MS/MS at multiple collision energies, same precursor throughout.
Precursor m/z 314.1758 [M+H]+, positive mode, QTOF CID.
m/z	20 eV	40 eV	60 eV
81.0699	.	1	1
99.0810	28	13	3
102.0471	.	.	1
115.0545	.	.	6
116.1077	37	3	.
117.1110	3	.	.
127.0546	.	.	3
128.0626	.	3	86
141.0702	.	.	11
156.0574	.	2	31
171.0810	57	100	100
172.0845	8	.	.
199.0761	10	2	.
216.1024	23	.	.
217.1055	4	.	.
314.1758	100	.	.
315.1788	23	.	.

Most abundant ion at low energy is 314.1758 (C19H24NO3+); at high energy it is 171.0810 (C12H11O+).
1. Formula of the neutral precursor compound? C19H23NO3
2. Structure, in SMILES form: COc1ccc2cccc(CC(=O)NC3(C)CCCOC3)c2c1
